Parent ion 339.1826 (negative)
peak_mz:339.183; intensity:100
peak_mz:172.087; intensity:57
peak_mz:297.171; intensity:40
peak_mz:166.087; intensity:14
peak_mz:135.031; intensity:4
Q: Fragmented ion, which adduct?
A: [M-H]-
Q: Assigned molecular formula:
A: C19H24N4O2
Q: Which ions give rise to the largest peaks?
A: 297.171 C17H21N4O-; 172.087 C10H10N3-; 166.087 C9H12NO2-
Q: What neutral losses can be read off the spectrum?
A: C2H2O (ketene) to 297.171
Q: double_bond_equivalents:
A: 10
Q: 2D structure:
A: CC(=O)NC1(C(=O)Nc2cc(C)n(-c3ccccc3)n2)CCCCC1
Q: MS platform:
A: Orbitrap ID-X
Q: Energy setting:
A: 20% (normalized)
